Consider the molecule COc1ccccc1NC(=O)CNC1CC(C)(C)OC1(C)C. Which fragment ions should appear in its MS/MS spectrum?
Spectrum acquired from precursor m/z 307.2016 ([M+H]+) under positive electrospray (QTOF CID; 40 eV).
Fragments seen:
(72.081,0.23) C4H10N+
(82.065,0.25) C5H8N+
(84.081,0.33) C5H10N+
(98.097,0.26) C6H12N+
(100.076,1.00) C5H10NO+
(109.053,0.26) C6H7NO+
(122.061,0.11) C7H8NO+
(124.077,0.99) C7H10NO+
(132.045,0.11) C8H6NO+
(136.077,0.38) C8H10NO+
(150.055,0.11) C8H8NO2+
(164.071,0.17) C9H10NO2+
